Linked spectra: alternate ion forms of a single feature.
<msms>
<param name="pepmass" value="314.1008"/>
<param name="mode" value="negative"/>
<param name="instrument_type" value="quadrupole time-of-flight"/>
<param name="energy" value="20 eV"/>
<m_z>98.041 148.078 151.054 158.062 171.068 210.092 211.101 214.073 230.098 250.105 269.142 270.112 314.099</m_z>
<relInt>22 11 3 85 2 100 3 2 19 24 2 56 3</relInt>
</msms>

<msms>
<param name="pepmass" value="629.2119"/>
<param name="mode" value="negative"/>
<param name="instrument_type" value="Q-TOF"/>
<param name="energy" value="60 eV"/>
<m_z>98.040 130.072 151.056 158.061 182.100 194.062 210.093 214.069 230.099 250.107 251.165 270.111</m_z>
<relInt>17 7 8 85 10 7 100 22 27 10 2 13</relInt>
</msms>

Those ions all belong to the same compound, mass 315.1081 from 314.1008 as [M-H]-, 315.1096 from 629.2119 as [2M-H]-.
- Molecular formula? C15H16F3NO3
- Can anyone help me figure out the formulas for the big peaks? from the [2M-H]- precursor, 270.111 C14H15F3NO-, 230.099 C14H13FNO-, 210.093 C14H12NO-, 158.061 C10H8NO-
- Give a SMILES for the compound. CCc1ccccc1C(=O)N1CCC(C(=O)O)(C(F)(F)F)C1
